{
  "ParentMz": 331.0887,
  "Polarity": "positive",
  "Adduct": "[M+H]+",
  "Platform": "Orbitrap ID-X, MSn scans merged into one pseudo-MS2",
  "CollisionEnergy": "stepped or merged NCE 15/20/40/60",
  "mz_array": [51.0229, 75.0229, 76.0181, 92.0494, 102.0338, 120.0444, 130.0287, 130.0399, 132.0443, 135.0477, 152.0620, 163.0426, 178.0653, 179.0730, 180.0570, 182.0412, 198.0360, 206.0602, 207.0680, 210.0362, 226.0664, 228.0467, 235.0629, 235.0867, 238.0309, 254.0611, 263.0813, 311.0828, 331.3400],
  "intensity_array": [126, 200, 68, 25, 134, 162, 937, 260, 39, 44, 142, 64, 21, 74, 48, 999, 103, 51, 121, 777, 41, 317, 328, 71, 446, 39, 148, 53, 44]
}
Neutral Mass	330.0816
Precursor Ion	C17H13F2N2O3+
Fragments	263.0813 C16H11N2O2+; 238.0309 C11H6F2NO3+; 235.0629 C15H9NO2+; 210.0362 C10H6F2NO2+; 182.0412 C9H6F2NO+; 130.0287 C8H4NO+; 120.0444 C7H6NO+; 75.0229 C6H3+
Formula	C17H12F2N2O3
Rdbe	12
Groups	amide, imide, benzene ring
Smiles	O=C(CN1C(=O)c2ccccc2C(F)(F)C1=O)Nc1ccccc1
